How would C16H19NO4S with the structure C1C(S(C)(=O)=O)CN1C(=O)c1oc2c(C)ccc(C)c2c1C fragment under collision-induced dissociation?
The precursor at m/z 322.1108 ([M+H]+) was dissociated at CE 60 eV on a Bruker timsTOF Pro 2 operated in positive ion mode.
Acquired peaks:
<pre>
> 131.0863,999
> 116.0626,635
> 91.0554,574
> 115.0551,557
> 187.0763,316
> 129.0706,169
> 128.0628,156
> 159.0812,58
> 127.0550,57
> 103.0553,44
> 105.0703,31
> 144.0585,22
</pre>
CCS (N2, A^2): 175.6
